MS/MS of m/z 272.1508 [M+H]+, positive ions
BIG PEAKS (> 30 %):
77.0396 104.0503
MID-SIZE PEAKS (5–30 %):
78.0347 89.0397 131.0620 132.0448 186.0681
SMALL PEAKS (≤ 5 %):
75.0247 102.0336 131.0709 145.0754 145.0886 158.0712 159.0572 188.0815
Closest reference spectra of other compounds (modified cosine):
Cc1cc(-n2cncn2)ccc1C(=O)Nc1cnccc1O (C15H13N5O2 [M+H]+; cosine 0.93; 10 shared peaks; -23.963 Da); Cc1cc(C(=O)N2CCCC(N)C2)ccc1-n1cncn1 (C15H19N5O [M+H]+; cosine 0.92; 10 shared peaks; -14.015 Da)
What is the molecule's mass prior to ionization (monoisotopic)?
271.1433
Formula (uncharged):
C14H17N5O
What's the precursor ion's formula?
C14H18N5O+
Which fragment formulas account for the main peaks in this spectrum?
104.0503 C7H6N+; 78.0347 C5H4N+; 77.0396 C6H5+
Are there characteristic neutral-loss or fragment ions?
77.0396 = phenyl
Functional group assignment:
amide; secondary amine; benzene ring; piperazine
Can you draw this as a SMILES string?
Cc1cc(-n2cncn2)ccc1C(=O)N1CCNCC1
MS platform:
Bruker timsTOF Pro 2
Energy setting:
60 eV
CCS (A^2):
166.4
